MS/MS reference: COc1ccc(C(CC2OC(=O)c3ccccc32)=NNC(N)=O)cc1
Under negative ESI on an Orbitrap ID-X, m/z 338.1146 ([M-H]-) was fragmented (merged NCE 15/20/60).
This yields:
mz           rel_int
41.9980      0.08
104.0261     0.19
132.0321     0.08
133.0284     0.53
147.0552     0.08
206.0729     0.09
207.0807     0.61
223.1113     0.24
267.1010     0.30
295.1073     1.00
